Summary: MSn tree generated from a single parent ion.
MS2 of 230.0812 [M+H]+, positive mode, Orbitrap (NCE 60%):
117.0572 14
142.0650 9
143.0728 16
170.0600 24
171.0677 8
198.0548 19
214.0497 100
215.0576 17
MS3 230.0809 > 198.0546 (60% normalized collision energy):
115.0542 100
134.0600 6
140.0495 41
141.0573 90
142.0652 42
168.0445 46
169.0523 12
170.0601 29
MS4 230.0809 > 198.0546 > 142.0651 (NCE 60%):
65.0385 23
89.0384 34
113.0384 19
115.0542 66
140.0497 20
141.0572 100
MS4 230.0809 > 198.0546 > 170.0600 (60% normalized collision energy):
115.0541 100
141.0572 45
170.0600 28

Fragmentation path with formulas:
C13H12NO3+ -(CH4O)-> C12H8NO2+ -(C2O2)-> C10H8N+
C13H12NO3+ -(CH4O)-> C12H8NO2+ -(CO)-> C11H8NO+
Predicted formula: C13H11NO3. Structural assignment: COc1ccc(C(=O)O)cc1-c1ccccn1.
